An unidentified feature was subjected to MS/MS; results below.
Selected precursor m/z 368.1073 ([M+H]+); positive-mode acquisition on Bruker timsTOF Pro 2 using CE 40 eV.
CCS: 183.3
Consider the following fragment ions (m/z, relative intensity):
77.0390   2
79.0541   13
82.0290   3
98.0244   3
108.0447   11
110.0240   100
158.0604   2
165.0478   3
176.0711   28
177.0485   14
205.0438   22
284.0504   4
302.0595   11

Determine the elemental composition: C19H17N3O3S
Which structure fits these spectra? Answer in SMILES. N#Cc1c(NC(=O)CN2C(=O)C3C4C=CC(C4)C3C2=O)sc2c1CCC2
